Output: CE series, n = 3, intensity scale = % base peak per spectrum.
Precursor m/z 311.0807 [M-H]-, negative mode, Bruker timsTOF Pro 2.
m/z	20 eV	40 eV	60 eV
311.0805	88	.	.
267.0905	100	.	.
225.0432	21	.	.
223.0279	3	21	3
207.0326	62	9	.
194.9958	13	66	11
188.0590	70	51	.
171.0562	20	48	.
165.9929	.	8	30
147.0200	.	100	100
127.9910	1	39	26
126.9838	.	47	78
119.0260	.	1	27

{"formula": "C14H17ClN2O4", "smiles": "O(c1ncc(C(=O)N(CC(=O)O)C2CC2)cc1Cl)C(C)C", "name": "2-{1-[5-chloro-6-(propan-2-yloxy)pyridin-3-yl]-N-cyclopropylformamido}acetic acid"}
